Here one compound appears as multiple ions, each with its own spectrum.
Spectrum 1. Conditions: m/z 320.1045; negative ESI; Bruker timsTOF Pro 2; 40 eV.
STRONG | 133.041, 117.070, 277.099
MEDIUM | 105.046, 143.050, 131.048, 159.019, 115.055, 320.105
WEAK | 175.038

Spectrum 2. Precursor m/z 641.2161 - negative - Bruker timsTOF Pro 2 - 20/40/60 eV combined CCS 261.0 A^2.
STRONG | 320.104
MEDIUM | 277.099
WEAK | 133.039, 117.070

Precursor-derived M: 321.1118 from 320.1045 as [M-H]-, 321.1117 from 641.2161 as [2M-H]-.
Q: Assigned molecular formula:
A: C18H15N3O3
Q: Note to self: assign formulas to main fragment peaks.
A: from the [M-H]- precursor, 159.019 C8H3N2O2-, 143.050 C10H7O-, 133.041 C7H5N2O-, 117.070 C9H9-, 115.055 C9H7-
Q: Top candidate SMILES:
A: O=C(Nc1ccc(-c2noc(=O)[nH]2)cc1)C1CC1c1ccccc1
